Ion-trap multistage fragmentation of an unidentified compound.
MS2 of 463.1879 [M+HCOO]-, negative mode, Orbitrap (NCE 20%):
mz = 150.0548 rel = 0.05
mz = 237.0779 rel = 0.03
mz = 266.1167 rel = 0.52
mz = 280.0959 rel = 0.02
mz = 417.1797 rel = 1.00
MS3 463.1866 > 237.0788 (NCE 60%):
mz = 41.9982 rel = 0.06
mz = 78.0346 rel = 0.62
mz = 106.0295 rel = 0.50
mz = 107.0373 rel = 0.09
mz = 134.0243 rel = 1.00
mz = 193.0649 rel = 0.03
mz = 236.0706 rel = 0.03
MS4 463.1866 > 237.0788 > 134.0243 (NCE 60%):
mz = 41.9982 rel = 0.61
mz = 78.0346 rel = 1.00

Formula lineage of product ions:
C26H27N2O6- -(C11H16NO4)-> C15H11NO2- -(C8H7)-> C7H4NO2-
Formula	C25H26N2O4
Smiles	CCOc1ccc(NC(=O)C(Cc2ccccc2)NC(=O)c2ccc(OC)cc2)cc1
